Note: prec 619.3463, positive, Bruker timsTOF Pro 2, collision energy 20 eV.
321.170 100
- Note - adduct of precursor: [2M+Na]+
- what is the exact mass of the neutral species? 298.1794
- What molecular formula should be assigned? C17H22N4O
